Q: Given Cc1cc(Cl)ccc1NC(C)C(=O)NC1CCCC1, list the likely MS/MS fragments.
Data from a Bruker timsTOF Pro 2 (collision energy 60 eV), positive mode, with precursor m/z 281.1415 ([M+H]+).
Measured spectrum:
intense [> 30 %]: 118.066 [C8H8N+]; 132.081 [C9H10N+]
moderate [5–30 %]: 106.065 [C7H8N+]; 91.054 [C7H7+]; 168.058 [C9H11ClN+]; 125.016 [C7H6Cl+]; 117.058 [C8H7N+]; 133.088 [C9H11N+]; 89.039 [C7H5+]; 152.027 [C8H7ClN+]; 140.027 [C7H7ClN+]; 141.034 [C10H5O+]; 153.034; 99.000
